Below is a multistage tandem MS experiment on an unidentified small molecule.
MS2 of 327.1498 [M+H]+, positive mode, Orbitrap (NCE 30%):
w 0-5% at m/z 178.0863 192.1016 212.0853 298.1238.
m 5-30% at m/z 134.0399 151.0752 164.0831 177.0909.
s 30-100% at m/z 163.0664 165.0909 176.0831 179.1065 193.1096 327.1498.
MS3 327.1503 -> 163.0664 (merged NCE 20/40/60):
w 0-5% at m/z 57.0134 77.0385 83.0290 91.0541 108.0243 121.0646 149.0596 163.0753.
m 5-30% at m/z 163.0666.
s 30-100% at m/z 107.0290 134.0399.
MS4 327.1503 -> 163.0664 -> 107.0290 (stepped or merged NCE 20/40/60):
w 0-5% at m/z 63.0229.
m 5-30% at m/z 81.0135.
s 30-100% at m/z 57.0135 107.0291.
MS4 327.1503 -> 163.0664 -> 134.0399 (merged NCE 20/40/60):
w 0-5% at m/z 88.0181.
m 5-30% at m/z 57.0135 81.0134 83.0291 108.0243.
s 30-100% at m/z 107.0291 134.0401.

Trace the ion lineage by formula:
C19H20FN2O2+ -(C10H12O2)-> C9H8FN2+ -(C2H4N2)-> C7H4F+
C19H20FN2O2+ -(C10H12O2)-> C9H8FN2+ -(CH3N)-> C8H5FN+
Formula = C19H19FN2O2
Smiles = COc1cc2c(cc1OC)CN(Cc1ccc(C#N)cc1F)CC2
